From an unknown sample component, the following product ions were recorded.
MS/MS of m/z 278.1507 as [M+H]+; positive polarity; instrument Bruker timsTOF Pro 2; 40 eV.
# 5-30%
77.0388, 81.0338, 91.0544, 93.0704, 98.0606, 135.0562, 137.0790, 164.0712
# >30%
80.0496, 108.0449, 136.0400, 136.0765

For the [M+H]+ case the neutral comes to 278.1507 - 1.0073 = 277.1434 Da.
The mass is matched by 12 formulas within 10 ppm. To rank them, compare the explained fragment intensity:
C14H19N3O3 +2.8 ppm, 97%
C8H20N7O2P +6.5 ppm, 84%
C9H20ClN7O +5.9 ppm, 33%
C11H20FN3O4 -1.3 ppm, 29%
With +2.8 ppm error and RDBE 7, C14H19N3O3 fits the fragments better than the alternatives.
Subformula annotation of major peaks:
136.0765 C8H10NO+, loss of C6H10N2O2
136.0400 C7H6NO2+, loss of C7H14N2O
135.0562 C7H7N2O+, loss of C7H13NO2
108.0449 C6H6NO+, loss of C8H14N2O2
80.0496 C5H6N+, loss of C9H14N2O3
With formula C14H19N3O3, the structure that explains the spectrum is N1CCC(C)(NC(=O)Cc2cccc(OCC)n2)C1=O.
